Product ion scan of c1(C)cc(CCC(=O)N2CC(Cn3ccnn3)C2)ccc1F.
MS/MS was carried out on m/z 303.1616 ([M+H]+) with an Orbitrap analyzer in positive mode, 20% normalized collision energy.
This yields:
70.0650 10 [C4H8N+]; 123.0605 10 [C8H8F+]; 137.0762 4 [C9H10F+]; 139.0978 6 [C6H11N4+]; 140.0819 47; 163.0919 10; 234.1294 4 [C14H17FNO+]; 303.1621 100 [C16H20FN4O+]
